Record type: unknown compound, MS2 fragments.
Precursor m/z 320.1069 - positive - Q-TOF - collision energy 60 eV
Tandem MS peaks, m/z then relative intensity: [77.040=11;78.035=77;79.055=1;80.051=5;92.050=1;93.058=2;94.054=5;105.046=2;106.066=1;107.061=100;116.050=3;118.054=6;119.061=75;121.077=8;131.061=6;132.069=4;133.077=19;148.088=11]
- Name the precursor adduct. [M+H]+
- exact_mass_neutral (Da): 319.0991
- Precursor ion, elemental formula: C15H18N3O3S+
- Give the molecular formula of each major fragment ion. 148.088 C8H10N3+; 133.077 C8H9N2+; 119.061 C7H7N2+; 107.061 C6H7N2+; 78.035 C5H4N+
- m/z 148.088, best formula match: C8H10N3+
- Neutral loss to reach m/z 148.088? C7H8O3S
- Indicative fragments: 77.040 = phenyl
- Which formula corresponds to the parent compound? C15H17N3O3S
- Compute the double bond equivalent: 9
- Which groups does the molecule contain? methoxy; aniline nitrogen; sulfonamide; benzene ring; pyridine
- Which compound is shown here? 2-methoxy-N-[1-(pyridin-2-yl)azetidin-3-yl]benzene-1-sulfonamide
- Structure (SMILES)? c1(N2CC(NS(=O)(=O)c3ccccc3OC)C2)ccccn1
